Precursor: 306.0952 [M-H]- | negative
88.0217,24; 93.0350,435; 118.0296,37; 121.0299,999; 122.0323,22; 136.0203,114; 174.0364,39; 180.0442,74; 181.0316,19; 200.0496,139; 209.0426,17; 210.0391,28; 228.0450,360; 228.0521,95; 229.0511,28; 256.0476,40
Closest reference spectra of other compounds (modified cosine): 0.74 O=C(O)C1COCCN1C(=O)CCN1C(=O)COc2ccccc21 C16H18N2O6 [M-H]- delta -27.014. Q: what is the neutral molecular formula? C16H15F2NO3. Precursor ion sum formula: C16H14F2NO3-. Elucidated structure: COc1ccc(CC(=O)Nc2ccc(F)cc2F)cc1OC. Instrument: Bruker timsTOF Pro 2. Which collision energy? 60 eV. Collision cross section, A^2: 172.4.
